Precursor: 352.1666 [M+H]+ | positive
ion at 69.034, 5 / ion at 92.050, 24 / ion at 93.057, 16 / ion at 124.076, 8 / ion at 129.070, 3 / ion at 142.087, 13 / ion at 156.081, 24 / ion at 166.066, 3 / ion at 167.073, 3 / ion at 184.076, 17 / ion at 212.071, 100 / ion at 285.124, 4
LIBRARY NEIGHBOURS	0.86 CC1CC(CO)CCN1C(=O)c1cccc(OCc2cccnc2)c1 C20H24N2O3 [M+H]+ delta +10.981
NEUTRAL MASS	351.1583
CANDIDATE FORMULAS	C14H27Cl2N5O (+0.2 ppm), C20H21N3O3 (+2.9 ppm), C17H25N3O3S (-6.7 ppm); 52 CHNOPSFCl formulas within 10 ppm
FORMULA	C20H21N3O3
FRAGMENTS	212.071 C13H10NO2+; 184.076 C12H10NO+; 156.081 C11H10N+; 93.057 C6H7N+; 92.050 C6H6N+
SMILES	O=C(NC1CN(C(=O)c2cccc(OCc3cccnc3)c2)C1)C1CC1
INSTRUMENT	Bruker timsTOF Pro 2
COLLISION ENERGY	40 eV
CCS	177.9
